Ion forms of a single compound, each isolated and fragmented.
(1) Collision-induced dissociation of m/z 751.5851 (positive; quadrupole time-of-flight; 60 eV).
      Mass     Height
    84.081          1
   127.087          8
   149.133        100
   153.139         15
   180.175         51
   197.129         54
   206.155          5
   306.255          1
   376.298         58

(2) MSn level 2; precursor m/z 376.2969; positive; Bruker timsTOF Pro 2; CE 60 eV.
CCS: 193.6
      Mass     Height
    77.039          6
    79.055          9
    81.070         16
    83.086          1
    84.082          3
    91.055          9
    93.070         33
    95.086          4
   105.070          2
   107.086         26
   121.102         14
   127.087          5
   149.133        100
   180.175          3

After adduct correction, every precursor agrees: 375.2889 from 751.5851 as [2M+H]+, 375.2896 from 376.2969 as [M+H]+.
Q: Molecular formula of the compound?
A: C22H37N3O2
Q: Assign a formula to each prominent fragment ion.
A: from the [M+H]+ precursor, 149.133 C11H17+; 121.102 C9H13+; 107.086 C8H11+; 93.070 C7H9+; 81.070 C6H9+
Q: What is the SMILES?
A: CC(C)C(=O)N1CCC(NC(=O)N(C)CC23CC4CC(CC(C4)C2)C3)CC1
